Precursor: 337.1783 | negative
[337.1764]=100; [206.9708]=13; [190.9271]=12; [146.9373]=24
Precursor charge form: [M-H]-. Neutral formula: C18H22N6O. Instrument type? Orbitrap ID-X. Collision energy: NCE 20.
